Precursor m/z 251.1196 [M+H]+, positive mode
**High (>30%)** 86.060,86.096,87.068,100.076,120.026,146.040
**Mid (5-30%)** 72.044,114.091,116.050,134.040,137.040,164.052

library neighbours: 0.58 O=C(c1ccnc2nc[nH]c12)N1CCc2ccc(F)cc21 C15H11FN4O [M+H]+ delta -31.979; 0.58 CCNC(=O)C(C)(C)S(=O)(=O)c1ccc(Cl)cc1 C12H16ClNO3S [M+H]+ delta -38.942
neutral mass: 250.1118
candidate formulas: C13H15FN2O2 (+2.3 ppm), C10H16F2N2O3 (-2.3 ppm), C11H20FO3P (-4.3 ppm); 13 CHNOPSFCl formulas within 10 ppm
formula: C13H15FN2O2
precursor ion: C13H16FN2O2+
smiles: CCCNC(=O)C(C)Oc1ccc(C#N)c(F)c1
instrument: Bruker timsTOF Pro 2
collision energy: 40 eV
ccs: 164.5
